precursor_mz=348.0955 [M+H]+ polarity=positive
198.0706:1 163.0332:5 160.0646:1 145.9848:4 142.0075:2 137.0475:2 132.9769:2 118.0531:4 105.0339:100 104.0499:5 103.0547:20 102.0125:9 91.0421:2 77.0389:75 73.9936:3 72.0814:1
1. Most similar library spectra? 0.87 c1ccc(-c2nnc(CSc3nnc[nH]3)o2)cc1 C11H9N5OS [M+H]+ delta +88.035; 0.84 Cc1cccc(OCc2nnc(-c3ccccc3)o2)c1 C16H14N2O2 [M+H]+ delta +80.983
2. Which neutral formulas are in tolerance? C19H16ClF2NO (-1.8 ppm), C15H17N5OS2 (+2.2 ppm), C11H14F5N3O4 (-6.4 ppm); 87 CHNOPSFCl formulas within 10 ppm
3. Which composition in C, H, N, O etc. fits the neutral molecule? C15H17N5OS2
4. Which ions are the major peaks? 163.0332 C8H7N2S+; 145.9848 C3H4N3S2+; 118.0531 C7H6N2+; 102.0125 C2H4N3S+; 77.0389 C6H5+
5. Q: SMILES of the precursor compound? CC(C)CNc1nnc(SCc2nnc(-c3ccccc3)o2)s1
6. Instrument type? Bruker timsTOF Pro 2
7. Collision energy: 60 eV
8. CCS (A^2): 187.8
